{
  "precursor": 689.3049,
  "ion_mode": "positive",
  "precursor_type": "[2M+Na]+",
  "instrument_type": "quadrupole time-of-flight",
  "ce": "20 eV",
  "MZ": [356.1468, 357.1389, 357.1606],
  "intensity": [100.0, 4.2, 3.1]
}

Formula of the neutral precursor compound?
C18H23NO5
